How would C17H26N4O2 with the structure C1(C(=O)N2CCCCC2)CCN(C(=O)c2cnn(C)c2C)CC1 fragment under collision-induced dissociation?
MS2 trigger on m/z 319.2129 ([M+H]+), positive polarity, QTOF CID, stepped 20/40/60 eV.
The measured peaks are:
112.0759	3
123.0559	100
223.1451	7
234.1245	11
319.2136	29
Collision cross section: 177.4
